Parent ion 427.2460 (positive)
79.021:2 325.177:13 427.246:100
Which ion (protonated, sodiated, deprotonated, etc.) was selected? [M+Na]+. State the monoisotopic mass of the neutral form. 404.2563. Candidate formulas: C24H36O5 (+1.2 ppm), C18H37N4O4P (+3.8 ppm), C12H31F3N10O2 (-3.9 ppm), C19H36F4O4 (+4.5 ppm); 20 CHNOPSFCl formulas within 5 ppm. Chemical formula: C24H36O5. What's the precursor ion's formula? C24H36NaO5+. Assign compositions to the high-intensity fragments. 325.177 C19H26NaO3+. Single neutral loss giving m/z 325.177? C5H10O2. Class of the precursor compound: Lactones / Delta valerolactones. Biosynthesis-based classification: Polyketides > Cyclic polyketides. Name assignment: lovastatin. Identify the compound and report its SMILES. CCC(C)C(=O)OC1CC(C)C=C2C=CC(C)C(CCC3CC(O)CC(=O)O3)C21. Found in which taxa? Aspergillus terreus, Monascus ruber and others. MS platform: Orbitrap ID-X. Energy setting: 20% (normalized).
